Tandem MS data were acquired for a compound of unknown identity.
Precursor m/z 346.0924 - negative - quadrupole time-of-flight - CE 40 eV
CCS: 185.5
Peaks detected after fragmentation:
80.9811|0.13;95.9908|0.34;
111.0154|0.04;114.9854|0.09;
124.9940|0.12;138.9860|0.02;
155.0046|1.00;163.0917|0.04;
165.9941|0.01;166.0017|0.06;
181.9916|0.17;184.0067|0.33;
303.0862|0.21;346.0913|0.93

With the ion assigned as [M-H]-, the free molecule has mass 346.0924 + 1.0073 = 347.0997.
Elemental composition C18H18FNO3S (+1.5 ppm, RDBE 10), picked from 84 formulas within 10 ppm.
Fragment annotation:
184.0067 C7H6NO3S-, loss of C11H11F
181.9916 C7H4NO3S-, loss of C11H13F
163.0917 C11H12F-, loss of C7H5NO3S
155.0046 C6H5NO2S-, loss of C12H12FO
124.9940 C5H3NOS-, loss of C13H14FO2
111.0154 C5H5NS-, loss of C13H12FO3
95.9908 C4H2NS-, loss of C14H15FO3
Putative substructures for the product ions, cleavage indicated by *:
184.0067 *C(=O)Nc1cc(C(=O)OC)cs1
181.9916 *C(=O)Nc1cc(C(=O)OC)cs1
163.0917 *C1(c2ccc(F)cc2)CCCC1
155.0046 *Nc1cc(C(=O)OC)cs1
Note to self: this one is COC(=O)c1csc(NC(=O)C2(c3ccc(F)cc3)CCCC2)c1, C18H18FNO3S.
